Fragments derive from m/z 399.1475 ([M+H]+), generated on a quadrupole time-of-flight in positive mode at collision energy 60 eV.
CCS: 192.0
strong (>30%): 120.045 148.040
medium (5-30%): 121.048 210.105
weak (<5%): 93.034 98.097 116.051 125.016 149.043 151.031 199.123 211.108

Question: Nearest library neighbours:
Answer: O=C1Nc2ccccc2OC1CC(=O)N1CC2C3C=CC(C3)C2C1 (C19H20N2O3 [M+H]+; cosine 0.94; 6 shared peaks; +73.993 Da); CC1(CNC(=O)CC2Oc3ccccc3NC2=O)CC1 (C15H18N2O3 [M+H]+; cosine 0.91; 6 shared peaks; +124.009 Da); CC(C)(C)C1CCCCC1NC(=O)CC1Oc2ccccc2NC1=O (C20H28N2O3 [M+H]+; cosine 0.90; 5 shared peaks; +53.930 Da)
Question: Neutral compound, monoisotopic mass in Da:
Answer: 398.1397
Question: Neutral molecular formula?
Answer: C22H23ClN2O3
Question: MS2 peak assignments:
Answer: 210.105 C12H17ClN+; 148.040 C8H6NO2+; 120.045 C7H6NO+; 116.051 C8H6N+; 93.034 C6H5O+
Question: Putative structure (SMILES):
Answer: c1ccc2c(c1)OC(CC(=O)N1CCC(C)(c3cccc(Cl)c3)CC1)C(=O)N2
Question: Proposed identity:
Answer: 2-{2-[4-(3-chlorophenyl)-4-methylpiperidin-1-yl]-2-oxoethyl}-3,4-dihydro-2H-1,4-benzoxazin-3-one
